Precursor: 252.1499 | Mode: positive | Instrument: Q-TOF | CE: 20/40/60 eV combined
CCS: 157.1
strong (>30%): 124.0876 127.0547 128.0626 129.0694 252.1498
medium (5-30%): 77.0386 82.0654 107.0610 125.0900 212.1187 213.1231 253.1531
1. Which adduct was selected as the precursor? [M+H]+
2. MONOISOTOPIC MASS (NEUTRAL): 251.1422
3. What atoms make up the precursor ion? C16H18N3+
4. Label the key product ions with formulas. 212.1187 C13H14N3+; 128.0626 C10H8+; 127.0547 C10H7+; 124.0876 C6H10N3+; 107.0610 C6H7N2+
5. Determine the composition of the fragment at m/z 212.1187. C13H14N3+
6. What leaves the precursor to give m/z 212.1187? C3H4
7. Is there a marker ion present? 77.0386 = phenyl
8. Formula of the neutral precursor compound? C16H17N3
9. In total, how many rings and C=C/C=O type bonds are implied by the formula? 10
10. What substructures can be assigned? aniline nitrogen; benzene ring; pyrimidine; alkyne
11. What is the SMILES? C#CCC(Nc1nc(C)cc(C)n1)c1ccccc1
12. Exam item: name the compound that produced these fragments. 4,6-dimethyl-N-(1-phenylbut-3-yn-1-yl)pyrimidin-2-amine
